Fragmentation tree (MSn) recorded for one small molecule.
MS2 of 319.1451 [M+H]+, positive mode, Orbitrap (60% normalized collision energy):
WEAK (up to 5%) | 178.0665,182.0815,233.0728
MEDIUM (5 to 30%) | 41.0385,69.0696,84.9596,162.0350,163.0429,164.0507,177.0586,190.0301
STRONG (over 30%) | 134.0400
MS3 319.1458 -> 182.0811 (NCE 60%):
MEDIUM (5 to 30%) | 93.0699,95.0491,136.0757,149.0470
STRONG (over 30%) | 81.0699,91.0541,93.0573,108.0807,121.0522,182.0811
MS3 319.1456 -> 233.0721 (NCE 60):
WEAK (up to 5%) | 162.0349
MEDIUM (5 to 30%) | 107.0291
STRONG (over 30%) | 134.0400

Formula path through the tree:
C17H20FN2O3+ -(C5H10O)-> C12H10FN2O2+
formula	C17H19FN2O3
smiles	CCC1(C)COCCN1C(=O)c1cc(=O)[nH]c2ccc(F)cc12
